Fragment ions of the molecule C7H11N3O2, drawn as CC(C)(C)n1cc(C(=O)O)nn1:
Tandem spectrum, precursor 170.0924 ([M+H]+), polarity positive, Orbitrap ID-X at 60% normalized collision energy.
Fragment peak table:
over 30%	57.0696; 68.9968; 69.0079
5 to 30%	41.0384; 42.0337; 43.0177; 44.0129; 53.0132; 68.0127; 96.0189; 114.0295
up to 5%	40.0180
